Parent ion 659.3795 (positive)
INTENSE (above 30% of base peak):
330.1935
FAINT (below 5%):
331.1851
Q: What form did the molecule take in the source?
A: [2M+H]+
Q: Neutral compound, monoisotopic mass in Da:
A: 329.1852
Q: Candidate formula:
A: C17H23N5O2
Q: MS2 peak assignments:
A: 330.1935 C17H24N5O2+
Q: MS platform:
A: Bruker timsTOF Pro 2
Q: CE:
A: 40 eV
Q: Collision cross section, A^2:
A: 252.7
